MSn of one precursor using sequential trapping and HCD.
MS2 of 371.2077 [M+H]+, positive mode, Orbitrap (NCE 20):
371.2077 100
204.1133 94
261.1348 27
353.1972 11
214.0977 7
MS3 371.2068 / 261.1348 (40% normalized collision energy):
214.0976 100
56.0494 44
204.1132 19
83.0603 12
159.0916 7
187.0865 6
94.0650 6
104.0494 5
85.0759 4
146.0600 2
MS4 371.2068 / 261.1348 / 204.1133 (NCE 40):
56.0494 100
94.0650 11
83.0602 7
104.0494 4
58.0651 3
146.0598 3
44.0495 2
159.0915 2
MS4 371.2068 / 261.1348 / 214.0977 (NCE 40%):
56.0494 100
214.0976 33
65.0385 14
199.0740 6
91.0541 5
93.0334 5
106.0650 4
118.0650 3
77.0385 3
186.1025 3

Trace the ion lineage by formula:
C20H27N4O3+, minus C7H10O gives C13H17N4O2+, minus C2H3NO gives C11H14N3O+
C20H27N4O3+, minus C7H10O gives C13H17N4O2+, minus CH5NO gives C12H12N3O+
{"formula": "C20H26N4O3", "smiles": "Cc1c(NC(=O)CNC(=O)C2CCCCC2)c(=O)n(-c2ccccc2)n1C"}
